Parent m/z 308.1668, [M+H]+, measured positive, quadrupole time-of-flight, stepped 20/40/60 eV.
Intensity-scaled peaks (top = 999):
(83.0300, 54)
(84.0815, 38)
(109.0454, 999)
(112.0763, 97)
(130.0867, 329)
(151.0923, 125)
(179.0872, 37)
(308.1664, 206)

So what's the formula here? C17H22FNO3. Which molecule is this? 1-[4-(2-fluorophenyl)-2-methylbutanoyl]piperidine-4-carboxylic acid. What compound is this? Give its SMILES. CC(CCc1ccccc1F)C(=O)N1CCC(C(=O)O)CC1.
